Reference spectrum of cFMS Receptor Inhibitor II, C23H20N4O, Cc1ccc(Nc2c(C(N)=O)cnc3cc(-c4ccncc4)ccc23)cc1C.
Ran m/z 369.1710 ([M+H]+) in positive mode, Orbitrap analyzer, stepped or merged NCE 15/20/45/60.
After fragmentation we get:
# major (over 30%)
337.121,352.145,369.171
# moderate (5 to 30%)
336.114
# minor (up to 5%)
308.119,309.126
